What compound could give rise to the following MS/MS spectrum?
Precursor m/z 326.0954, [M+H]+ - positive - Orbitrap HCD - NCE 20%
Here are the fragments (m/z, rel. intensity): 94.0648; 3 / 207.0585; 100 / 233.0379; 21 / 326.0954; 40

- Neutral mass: 325.0885
- Fragmentation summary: 233.0379 C11H9N2O2S+, 207.0585 C10H11N2OS+, 94.0648 C6H8N+
- What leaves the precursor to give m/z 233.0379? C6H7N
- Formula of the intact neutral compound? C17H15N3O2S
- What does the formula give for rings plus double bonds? 12
- Name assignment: 1-(4-(4-methoxyphenyl)thiazol-2-yl)-3-phenylurea
- Translate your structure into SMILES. c1cc(OC)ccc1-c1csc(NC(=O)Nc2ccccc2)n1
